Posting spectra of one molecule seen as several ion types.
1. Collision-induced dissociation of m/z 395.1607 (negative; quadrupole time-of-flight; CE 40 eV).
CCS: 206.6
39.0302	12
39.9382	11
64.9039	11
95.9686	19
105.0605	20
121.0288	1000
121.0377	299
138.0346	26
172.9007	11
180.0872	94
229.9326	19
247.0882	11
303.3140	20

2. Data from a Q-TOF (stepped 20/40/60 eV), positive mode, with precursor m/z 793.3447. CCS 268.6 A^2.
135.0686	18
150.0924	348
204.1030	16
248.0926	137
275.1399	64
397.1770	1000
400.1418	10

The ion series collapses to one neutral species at 396.1680 from 395.1607 as [M-H]-, 396.1687 from 793.3447 as [2M+H]+.
formula: C22H24N2O5
fragments: from the [2M+H]+ precursor, 397.1770 C22H25N2O5+, 275.1399 C15H19N2O3+, 248.0926 C13H14NO4+, 150.0924 C9H12NO+
smiles: C1(=O)CC(C(=O)N2CCOc3cc(O)ccc3C2)CN1c1cc(C)ccc1OC
